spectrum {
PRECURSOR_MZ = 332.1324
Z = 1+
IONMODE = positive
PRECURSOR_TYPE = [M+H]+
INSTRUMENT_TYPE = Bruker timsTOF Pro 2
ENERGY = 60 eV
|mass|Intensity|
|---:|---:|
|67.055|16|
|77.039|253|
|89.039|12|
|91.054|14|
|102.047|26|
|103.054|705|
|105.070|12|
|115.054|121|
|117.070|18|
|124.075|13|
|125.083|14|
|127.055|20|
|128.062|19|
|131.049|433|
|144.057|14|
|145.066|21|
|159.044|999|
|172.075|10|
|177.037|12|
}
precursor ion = C18H22NO3S+
diagnostic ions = 77.039 = phenyl
formula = C18H21NO3S
rdbe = 9
groups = amide; thioether; benzene ring; morpholine; furan
smiles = c1cccc2c(CSC)c(C(=O)N3CCOC4CCCC43)oc12
